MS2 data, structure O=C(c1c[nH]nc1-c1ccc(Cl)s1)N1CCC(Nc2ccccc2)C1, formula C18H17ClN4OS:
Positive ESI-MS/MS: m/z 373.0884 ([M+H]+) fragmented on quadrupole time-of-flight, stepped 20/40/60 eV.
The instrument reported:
155.9676	0.12
163.1237	0.41 <C10H15N2+>
174.9965	0.06 <C8H3N2OS+>
183.9626	0.17
210.9735	1.00 <C8H4ClN2OS+>
373.0894	0.24 <C18H18ClN4OS+>
CCS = 184.9
